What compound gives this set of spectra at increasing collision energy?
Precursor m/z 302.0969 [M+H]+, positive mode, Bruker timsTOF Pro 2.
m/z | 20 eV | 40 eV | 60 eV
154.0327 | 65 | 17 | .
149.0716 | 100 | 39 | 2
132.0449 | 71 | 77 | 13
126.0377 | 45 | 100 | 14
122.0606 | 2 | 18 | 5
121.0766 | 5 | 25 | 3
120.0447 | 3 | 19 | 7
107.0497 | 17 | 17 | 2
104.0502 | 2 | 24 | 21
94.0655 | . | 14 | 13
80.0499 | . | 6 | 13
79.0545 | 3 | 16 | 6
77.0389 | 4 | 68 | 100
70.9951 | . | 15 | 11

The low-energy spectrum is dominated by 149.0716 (C8H9N2O+), the high-energy spectrum by 77.0389 (C6H5+).
1. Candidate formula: C15H15N3O2S
2. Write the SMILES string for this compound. CCc1nc(Cc2nc(COc3ccccc3)no2)cs1
